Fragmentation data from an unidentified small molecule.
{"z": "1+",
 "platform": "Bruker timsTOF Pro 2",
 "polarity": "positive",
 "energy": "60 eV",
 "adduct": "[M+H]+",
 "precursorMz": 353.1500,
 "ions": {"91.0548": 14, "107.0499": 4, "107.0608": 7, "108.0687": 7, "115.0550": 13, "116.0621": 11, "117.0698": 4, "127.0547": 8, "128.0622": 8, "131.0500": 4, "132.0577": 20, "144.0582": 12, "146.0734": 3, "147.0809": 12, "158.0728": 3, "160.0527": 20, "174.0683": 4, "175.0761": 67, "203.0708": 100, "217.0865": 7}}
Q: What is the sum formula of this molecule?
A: C20H20N2O4
Q: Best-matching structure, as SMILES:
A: COc1ccc2c(C)c(CCC(=O)NCc3ccncc3)c(=O)oc2c1
